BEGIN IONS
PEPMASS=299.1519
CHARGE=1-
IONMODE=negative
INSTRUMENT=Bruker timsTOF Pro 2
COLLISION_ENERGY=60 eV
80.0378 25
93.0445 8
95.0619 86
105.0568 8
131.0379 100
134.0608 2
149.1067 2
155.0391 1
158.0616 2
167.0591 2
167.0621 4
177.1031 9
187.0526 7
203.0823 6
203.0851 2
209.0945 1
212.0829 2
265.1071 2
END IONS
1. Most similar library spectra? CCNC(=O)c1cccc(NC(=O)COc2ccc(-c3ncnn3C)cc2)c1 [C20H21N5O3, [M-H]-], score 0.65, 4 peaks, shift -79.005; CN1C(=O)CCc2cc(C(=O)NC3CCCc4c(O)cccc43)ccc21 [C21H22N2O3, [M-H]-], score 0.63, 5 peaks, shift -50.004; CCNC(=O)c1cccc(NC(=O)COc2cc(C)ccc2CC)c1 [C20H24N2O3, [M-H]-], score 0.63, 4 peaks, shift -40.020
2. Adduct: [M-H]-
3. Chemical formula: C16H20N4O2
4. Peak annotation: 177.1031 C10H13N2O-; 95.0619 C5H7N2-; 80.0378 C4H4N2-
5. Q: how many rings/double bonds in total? 9
6. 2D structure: Cc1ccc(C(=O)N(C)C)cc1NC(=O)c1cnn(C)c1C
